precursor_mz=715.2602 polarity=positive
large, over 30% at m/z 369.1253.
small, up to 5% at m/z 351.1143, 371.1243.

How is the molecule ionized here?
[2M+Na]+
What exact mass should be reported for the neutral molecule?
346.1351
Which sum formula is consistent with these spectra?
C18H22N2O3S
Instrument:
Bruker timsTOF Pro 2
CE:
40 eV
CCS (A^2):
266.5
